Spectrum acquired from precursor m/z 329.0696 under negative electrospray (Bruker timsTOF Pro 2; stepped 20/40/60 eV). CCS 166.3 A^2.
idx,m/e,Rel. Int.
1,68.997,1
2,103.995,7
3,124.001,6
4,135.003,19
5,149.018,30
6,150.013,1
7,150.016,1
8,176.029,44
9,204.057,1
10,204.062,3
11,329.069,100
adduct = [M-H]-
formula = C13H13F3N4OS
precursor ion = C13H12F3N4OS-
fragments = 176.029 C8H6N3S-; 149.018 C7H5N2S-; 124.001 C3HF3NO-; 103.995 C3F2NO-
groups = amide; pyrrolidine; thiophene; pyrimidine; trifluoromethyl
smiles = O=C(NCC(F)(F)F)C1CCCN1c1ncnc2ccsc12
